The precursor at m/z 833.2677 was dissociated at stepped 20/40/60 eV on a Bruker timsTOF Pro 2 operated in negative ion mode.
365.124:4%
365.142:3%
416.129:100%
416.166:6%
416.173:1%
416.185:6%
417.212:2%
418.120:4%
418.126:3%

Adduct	[2M-H]-
Formula	C20H23N3O5S
